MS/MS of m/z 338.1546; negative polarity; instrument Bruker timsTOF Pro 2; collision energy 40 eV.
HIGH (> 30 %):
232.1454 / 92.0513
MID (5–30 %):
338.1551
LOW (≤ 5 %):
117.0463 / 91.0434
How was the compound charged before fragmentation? [M-H]-. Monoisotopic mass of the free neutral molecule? 339.1617. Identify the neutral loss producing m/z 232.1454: C3H6O2S. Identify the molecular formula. C16H25N3O3S. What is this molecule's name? N-[(piperidin-3-yl)methyl]-2-(propane-1-sulfonamido)benzamide. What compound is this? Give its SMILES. c1ccc(NS(=O)(=O)CCC)c(C(=O)NCC2CCCNC2)c1.
